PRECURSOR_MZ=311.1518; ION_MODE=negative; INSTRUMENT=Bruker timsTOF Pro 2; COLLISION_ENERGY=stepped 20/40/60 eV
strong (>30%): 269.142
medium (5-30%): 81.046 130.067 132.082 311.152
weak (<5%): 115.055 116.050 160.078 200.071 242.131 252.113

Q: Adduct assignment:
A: [M-H]-
Q: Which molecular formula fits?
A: C17H20N4O2
Q: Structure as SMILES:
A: C(C)(=O)N1Cc2ccccc2CC1C(=O)NCc1ccnn1C
